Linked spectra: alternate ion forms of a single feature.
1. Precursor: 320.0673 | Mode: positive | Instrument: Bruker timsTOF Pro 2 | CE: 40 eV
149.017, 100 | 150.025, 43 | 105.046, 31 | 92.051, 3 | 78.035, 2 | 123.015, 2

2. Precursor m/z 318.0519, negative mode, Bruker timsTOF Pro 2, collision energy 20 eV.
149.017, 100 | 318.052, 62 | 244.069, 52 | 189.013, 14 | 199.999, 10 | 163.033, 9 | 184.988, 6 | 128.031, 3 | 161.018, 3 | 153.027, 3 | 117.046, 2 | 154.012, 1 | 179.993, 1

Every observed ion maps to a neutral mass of 319.0600 from 320.0673 as [M+H]+; 319.0592 from 318.0519 as [M-H]-.
Empirical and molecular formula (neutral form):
C15H11F2N3OS
Can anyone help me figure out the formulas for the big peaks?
from the [M-H]- precursor, 199.999 C8H4F2NOS-, 189.013 C9H5N2OS-, 184.988 C8H3F2OS-, 163.033 C8H7N2S-, 149.017 C7H5N2S-
Predicted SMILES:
O=C(CSc1ncc2ccccn12)Nc1ccc(F)c(F)c1
